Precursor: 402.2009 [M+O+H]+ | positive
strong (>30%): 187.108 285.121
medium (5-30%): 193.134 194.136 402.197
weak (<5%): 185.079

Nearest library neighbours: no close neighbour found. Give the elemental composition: C19H26F3N3O2. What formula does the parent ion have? C19H27F3N3O3+. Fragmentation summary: 285.121 C14H16F3N2O+. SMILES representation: c1cccc(C2CCN(C(=O)NCCN3CCCOCC3)C2)c1C(F)(F)F. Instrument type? Bruker timsTOF Pro 2. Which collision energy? 20 eV. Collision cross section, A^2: 196.6.
